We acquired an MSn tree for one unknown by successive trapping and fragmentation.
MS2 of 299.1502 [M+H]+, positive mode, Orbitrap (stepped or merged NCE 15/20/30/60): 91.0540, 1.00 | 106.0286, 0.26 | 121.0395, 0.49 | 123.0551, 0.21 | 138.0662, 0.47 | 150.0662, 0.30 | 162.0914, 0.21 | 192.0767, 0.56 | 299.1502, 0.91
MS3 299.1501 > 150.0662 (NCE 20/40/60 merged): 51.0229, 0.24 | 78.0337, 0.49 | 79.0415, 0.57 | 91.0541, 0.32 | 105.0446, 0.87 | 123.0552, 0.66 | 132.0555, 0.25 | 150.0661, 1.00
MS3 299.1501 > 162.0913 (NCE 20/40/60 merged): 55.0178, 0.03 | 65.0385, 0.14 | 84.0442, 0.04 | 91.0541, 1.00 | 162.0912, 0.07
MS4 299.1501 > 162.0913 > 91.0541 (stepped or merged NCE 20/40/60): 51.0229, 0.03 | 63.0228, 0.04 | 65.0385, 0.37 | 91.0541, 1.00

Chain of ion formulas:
C16H19N4O2+ -(C9H11NO)-> C7H8N3O+
C16H19N4O2+ -(C6H7N3O)-> C10H12NO+ -(C3H5NO)-> C7H7+
- Top-ranked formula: C16H18N4O2
- Class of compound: Organoheterocyclic compounds > Pyridines and derivatives > Pyridinecarboxylic acids and derivatives
- Molecular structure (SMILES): O=C(CCNNC(=O)c1ccncc1)NCc1ccccc1
- What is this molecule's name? Nialamide
